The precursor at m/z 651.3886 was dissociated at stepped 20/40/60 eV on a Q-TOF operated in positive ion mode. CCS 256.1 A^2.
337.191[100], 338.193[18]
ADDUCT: [2M+Na]+
NEUTRAL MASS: 314.1994
FORMULA: C19H26N2O2
